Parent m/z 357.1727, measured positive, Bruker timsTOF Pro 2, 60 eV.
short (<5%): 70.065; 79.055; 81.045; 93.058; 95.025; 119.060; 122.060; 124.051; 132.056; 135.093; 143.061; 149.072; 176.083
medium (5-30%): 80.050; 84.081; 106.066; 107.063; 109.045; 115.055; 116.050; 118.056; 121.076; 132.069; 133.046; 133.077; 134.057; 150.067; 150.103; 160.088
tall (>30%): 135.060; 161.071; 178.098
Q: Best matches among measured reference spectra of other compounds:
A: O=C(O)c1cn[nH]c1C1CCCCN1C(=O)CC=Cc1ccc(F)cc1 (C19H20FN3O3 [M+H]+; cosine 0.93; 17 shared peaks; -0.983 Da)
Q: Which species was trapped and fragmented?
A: [M+H]+
Q: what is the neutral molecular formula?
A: C19H21FN4O2
Q: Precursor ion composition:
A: C19H22FN4O2+
Q: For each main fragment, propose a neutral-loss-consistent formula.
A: 178.098 C9H12N3O+; 161.071 C9H9N2O+; 135.060 C9H8F+
Q: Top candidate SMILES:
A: NC(=O)c1cn[nH]c1C1CCCCN1C(=O)CC=Cc1cccc(F)c1
